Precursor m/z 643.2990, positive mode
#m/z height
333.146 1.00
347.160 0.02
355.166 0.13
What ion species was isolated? [2M+Na]+. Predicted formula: C16H18N6O. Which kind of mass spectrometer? Bruker timsTOF Pro 2. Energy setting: 40 eV. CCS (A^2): 238.9.
